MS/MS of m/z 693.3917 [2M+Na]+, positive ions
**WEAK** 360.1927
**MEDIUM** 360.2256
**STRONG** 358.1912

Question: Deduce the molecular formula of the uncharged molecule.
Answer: C18H26FN3O2
Question: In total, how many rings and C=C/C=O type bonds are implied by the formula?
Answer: 7
Question: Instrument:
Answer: Bruker timsTOF Pro 2
Question: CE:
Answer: 40 eV
Question: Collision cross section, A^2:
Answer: 259.7
